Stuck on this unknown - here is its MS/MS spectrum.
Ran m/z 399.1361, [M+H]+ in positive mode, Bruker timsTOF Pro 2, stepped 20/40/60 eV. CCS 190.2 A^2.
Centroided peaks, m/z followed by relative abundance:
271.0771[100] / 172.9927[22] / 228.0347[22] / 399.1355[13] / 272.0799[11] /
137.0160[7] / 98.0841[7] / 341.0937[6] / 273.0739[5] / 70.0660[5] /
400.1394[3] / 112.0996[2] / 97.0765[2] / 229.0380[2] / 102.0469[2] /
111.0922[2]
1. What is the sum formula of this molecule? C18H24Cl2N4O2
2. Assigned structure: c1(CCN2CCN(Cc3nc(C(C)OC)no3)CC2)ccc(Cl)c(Cl)c1
